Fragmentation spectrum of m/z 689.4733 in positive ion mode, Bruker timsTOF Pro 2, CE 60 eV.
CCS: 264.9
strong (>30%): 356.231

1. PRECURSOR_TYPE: [2M+Na]+
2. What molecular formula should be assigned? C19H31N3O2
3. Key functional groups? amide, pyrimidine
4. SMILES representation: Cc1nc(=O)[nH]c(C)c1CCC(=O)NC(C)C(C)C1CCCCC1
5. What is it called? N-(3-cyclohexylbutan-2-yl)-3-(4,6-dimethyl-2-oxo-1,2-dihydropyrimidin-5-yl)propanamide
